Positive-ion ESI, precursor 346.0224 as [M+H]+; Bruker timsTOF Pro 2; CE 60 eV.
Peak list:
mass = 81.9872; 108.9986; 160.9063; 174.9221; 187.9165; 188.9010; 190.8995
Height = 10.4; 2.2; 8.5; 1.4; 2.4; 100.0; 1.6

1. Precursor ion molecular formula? C12H17BrN3O2S+
2. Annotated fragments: 188.9010 C5H2BrOS+; 160.9063 C4H2BrS+; 81.9872 C4H2S+
3. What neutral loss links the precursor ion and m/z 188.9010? C7H15N3O
4. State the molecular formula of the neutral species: C12H16BrN3O2S
5. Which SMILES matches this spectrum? CCNC(=O)N1CCC(NC(=O)c2cscc2Br)C1
